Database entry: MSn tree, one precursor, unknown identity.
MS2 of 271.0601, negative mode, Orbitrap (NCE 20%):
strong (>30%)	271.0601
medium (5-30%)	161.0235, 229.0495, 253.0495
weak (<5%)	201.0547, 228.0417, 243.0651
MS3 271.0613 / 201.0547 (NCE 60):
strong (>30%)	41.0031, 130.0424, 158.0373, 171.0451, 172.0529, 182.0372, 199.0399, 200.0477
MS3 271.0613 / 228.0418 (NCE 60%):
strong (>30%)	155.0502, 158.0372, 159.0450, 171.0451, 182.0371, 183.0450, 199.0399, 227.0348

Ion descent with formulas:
C15H11O5-, minus C3H2O2 gives C12H9O3-
C15H11O5-, minus C2H3O gives C13H8O4-
adduct: [M-H]-
formula: C15H12O5
smiles: O=C1COc2cc(O)ccc2-c2cc(O)c(O)cc2C1
name: Protosappanin A
reported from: Biancaea sappan, Biancaea decapetala
